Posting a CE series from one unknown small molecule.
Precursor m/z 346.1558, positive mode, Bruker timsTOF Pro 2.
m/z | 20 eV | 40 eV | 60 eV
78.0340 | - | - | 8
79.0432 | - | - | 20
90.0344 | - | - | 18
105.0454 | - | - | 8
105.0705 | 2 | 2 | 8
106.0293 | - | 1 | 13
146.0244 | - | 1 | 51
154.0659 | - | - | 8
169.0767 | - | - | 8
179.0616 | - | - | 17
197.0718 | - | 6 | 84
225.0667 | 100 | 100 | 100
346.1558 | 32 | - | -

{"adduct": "[M+H]+", "formula": "C21H19N3O2", "smiles": "CC(NC(=O)c1ccccc1NC(=O)c1ccncc1)c1ccccc1"}
